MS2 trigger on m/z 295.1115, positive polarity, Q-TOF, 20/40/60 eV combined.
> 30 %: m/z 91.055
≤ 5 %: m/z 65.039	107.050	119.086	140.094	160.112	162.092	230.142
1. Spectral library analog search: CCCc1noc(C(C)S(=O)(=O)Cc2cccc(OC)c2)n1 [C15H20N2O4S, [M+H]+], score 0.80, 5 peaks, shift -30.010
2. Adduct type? [M+H]+
3. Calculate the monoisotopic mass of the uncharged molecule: 294.1038
4. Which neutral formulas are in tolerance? C8H17F3N2O6 (+1.2 ppm), C14H18N2O3S (+1.4 ppm), C16H19ClO3 (+6.6 ppm), C14H21ClF2S (+7.4 ppm); 38 CHNOPSFCl formulas within 10 ppm
5. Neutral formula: C14H18N2O3S
6. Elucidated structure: CC(C)c1noc(C(C)S(=O)(=O)Cc2ccccc2)n1
